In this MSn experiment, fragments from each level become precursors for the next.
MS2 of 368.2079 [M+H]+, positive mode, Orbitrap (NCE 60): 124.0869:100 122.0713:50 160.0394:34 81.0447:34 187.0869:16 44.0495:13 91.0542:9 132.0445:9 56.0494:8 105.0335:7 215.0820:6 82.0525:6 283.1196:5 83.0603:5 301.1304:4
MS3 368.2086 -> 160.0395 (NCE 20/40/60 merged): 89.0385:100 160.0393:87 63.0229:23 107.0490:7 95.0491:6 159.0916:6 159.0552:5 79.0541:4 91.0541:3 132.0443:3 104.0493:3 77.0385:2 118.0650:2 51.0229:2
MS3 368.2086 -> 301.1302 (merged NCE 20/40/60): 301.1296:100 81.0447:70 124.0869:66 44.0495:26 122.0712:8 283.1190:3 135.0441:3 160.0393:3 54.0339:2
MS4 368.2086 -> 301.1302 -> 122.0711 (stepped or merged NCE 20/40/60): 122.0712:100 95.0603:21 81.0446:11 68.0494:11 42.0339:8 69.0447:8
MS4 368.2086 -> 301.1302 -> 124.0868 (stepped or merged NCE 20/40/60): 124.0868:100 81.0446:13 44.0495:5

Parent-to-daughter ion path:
C20H26N5O2+ -(C11H20N4)-> C9H6NO2+
C20H26N5O2+ -(C2H11O2)-> C18H15N5+ -(C12H7N2)-> C6H8N3+
C20H26N5O2+ -(C2H11O2)-> C18H15N5+ -(C12H5N2)-> C6H10N3+
Question: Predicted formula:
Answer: C20H25N5O2
Question: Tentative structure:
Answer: O=C(NCc1ccc(C(=O)N2CCCCC2)cc1)N1CCn2cncc2C1
